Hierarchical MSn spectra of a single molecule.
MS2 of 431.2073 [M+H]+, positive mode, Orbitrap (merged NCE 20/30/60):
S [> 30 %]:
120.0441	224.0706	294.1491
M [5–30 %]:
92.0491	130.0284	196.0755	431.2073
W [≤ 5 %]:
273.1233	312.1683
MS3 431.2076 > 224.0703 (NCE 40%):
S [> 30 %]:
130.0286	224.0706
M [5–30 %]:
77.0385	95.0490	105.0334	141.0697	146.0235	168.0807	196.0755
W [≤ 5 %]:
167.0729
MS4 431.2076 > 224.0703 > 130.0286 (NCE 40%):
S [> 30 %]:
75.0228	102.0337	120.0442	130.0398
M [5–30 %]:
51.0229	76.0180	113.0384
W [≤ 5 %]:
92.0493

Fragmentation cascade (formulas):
C25H27N4O3+ -(C11H17N3O)-> C14H10NO2+ -(C6H6O)-> C8H4NO+
Give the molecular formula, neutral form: C25H26N4O3
Proposed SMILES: CCCCCOc1ccc(C2Nc3ccccc3C(=O)N2NC(=O)c2ccncc2)cc1
